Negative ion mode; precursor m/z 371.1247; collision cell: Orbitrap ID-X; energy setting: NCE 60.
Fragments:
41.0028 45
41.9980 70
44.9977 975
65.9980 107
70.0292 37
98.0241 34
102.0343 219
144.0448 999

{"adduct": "[M+HCOO]-", "formula": "C18H18N2O4", "fragments": "98.0241 C4H4NO2-; 70.0292 C3H4NO-; 65.9980 C3NO-; 41.9980 CNO-; 41.0028 C2HO-", "diagnostic_ions": "41.9980 = cyanate", "smiles": "CC(O)(CNC(=O)c1cc(-c2ccccc2)on1)Cc1ccco1"}
